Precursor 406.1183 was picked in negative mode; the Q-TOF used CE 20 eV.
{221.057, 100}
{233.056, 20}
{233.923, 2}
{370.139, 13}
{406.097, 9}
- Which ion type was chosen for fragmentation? [M+Cl]-
- What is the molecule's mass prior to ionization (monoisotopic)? 371.1481
- Candidate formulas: C19H21N3O5 (+2.1 ppm), C18H26ClNO5 (-2.8 ppm), C11H24Cl2FN9 (-7.2 ppm), C9H22ClF4N7O2 (+7.9 ppm); 80 CHNOPSFCl formulas within 10 ppm
- Which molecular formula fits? C19H21N3O5
- Which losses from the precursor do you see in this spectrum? ClH (hydrogen chloride) to 370.139
- Identified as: N-[(5-carbamoylfuran-2-yl)methyl]-1-(2-methoxy-5-methylphenyl)-5-oxopyrrolidine-3-carboxamide
- Canonical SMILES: COc1ccc(C)cc1N1CC(C(=O)NCc2ccc(C(N)=O)o2)CC1=O
